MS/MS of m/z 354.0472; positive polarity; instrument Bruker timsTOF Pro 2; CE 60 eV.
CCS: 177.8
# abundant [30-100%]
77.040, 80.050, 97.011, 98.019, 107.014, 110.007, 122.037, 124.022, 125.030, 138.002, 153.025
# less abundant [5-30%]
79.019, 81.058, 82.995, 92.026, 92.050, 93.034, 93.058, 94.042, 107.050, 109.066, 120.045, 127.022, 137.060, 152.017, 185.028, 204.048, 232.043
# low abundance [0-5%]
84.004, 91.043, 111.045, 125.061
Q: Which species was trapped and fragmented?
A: [M+H-CH3OH]+
Q: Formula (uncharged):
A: C16H19NO6S2
Q: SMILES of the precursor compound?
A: c1c(OC)cc(S(=O)(=O)Nc2sc(C)c(C)c2C(=O)OC)cc1OC
Q: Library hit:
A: methyl 2-(3,5-dimethoxybenzenesulfonamido)-4,5-dimethylthiophene-3-carboxylate
